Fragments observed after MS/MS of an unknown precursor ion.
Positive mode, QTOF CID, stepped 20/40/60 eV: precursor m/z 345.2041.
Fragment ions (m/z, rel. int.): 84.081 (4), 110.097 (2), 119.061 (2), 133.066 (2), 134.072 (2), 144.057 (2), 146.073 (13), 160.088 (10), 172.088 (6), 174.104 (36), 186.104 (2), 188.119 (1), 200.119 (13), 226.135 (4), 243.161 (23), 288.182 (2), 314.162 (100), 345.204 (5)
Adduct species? [M+H]+. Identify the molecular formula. C17H24N6O2. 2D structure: c1ccc2[nH]c(N3CCCN(C(C)C(=O)NC(=O)NC)CC3)nc2c1. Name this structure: 1-{2-[4-(1H-1,3-benzodiazol-2-yl)-1,4-diazepan-1-yl]propanoyl}-3-methylurea.
